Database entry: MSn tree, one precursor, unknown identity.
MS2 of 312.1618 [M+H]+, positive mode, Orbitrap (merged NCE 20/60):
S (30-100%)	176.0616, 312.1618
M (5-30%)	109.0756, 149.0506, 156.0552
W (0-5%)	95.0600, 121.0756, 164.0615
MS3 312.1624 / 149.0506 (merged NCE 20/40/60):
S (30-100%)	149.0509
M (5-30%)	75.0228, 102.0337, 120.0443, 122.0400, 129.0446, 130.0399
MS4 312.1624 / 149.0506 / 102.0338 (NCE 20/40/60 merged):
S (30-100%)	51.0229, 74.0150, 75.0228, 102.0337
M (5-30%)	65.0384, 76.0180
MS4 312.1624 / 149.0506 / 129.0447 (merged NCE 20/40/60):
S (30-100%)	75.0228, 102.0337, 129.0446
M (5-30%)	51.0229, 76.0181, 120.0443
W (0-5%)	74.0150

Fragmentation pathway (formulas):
C17H19FN5+, minus C9H13N3 gives C8H6FN2+, minus CH2FN gives C7H4N+
C17H19FN5+, minus C9H13N3 gives C8H6FN2+, minus FH gives C8H5N2+
Formula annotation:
C17H18FN5
Output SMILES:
C1CC(c2cn[nH]c2C)CCN1c1ncnc2c(F)cccc12
